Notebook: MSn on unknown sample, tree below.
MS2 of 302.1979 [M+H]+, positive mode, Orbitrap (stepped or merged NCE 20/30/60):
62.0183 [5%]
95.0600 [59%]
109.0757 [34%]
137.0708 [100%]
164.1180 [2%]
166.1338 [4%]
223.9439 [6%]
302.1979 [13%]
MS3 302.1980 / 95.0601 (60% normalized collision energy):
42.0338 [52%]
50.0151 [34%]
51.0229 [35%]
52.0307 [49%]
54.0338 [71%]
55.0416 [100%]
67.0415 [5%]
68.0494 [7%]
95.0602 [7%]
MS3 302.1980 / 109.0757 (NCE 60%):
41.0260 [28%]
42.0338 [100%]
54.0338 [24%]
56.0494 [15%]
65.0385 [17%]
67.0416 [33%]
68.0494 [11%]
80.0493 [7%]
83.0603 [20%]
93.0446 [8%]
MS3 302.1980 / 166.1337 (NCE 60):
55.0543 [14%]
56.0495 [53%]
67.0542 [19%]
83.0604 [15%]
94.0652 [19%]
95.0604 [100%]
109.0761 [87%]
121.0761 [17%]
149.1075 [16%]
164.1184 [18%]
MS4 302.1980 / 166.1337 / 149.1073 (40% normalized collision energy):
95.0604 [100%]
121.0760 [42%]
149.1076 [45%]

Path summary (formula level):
C16H24N5O+, minus C11H17N3O gives C5H7N2+
C16H24N5O+, minus C10H15N3O gives C6H9N2+
C16H24N5O+, minus C7H8N2O gives C9H16N3+, minus H3N gives C9H13N2+
1. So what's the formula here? C16H23N5O
2. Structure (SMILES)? Cc1cc(C2CCN(C(=O)CCc3ccn(C)n3)CC2)n[nH]1
